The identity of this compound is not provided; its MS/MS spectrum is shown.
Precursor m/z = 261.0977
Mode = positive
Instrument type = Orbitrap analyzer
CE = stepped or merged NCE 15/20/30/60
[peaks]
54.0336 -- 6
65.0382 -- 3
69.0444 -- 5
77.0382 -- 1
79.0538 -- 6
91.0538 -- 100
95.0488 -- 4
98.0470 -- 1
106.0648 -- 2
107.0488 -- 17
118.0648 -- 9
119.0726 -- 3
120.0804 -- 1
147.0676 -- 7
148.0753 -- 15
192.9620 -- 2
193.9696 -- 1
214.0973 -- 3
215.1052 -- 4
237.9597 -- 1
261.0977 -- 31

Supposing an [M+H]+ ion, M works out to 261.0977 - 1.0073 = 260.0904 Da.
At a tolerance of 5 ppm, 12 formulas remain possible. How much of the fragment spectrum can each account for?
C10H14F2N4S -1.2 ppm, 71%
C7H13ClN8O +1.3 ppm, 87%
C12H12N4O3 -2.0 ppm, 98%
C11H16O7 +3.2 ppm, 69%
C12H15ClF2N2 +4.8 ppm, 82%
With C12H12N4O3, the peak at m/z 118.0648 becomes C8H8N+; with C7H13ClN8O it stays unassigned.
Taking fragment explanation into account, C12H12N4O3 ranks highest (-2.0 ppm; RDBE 9).
Reading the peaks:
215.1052 C12H13N3O+, loss of a nitro radical (NO2)
148.0753 C9H10NO+, loss of C3H3N3O2
118.0648 C8H8N+, loss of C4H5N3O3
91.0538 C7H7+, loss of C5H6N4O3; benzyl/tropylium
79.0538 C6H7+, loss of C6H6N4O3
69.0444 C3H5N2+, loss of C9H8N2O3
54.0336 C3H4N+, loss of C9H9N3O3
Which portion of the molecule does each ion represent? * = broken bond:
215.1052 *c1nccn1CC(=O)NCc1ccccc1
148.0753 *CC(=O)NCc1ccccc1
91.0538 *Cc1ccccc1
79.0538 *c1ccccc1
Solution: Benznidazole (C12H12N4O3), SMILES O=C(Cn1ccnc1[N+](=O)[O-])NCc1ccccc1.
Identify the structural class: Organic nitro compounds
